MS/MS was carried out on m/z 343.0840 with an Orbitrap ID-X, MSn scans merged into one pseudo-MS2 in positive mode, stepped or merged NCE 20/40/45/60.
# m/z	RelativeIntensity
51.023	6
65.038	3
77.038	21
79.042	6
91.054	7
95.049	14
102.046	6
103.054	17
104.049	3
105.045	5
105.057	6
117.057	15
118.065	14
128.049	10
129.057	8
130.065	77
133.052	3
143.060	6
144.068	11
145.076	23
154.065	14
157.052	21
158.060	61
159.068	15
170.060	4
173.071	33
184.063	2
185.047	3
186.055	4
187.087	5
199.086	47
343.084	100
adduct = [M+H]+
formula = C18H15ClN2O3
smiles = O=C(COc1ccc(Cl)cc1)NCc1cccnc1-c1ccco1
